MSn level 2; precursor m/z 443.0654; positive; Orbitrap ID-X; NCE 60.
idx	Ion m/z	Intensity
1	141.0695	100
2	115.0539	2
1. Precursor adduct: [M+H]+
2. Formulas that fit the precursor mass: C22H19ClN2O2S2 (+1.1 ppm), C14H18O16 (-3.1 ppm), C13H25Cl2O10P (+4.3 ppm); 183 CHNOPSFCl formulas within 5 ppm
3. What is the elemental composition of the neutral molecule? C22H19ClN2O2S2
4. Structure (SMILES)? O=S1(=O)CC2N=C(SCc3cccc4ccccc34)N(c3ccc(Cl)cc3)C2C1
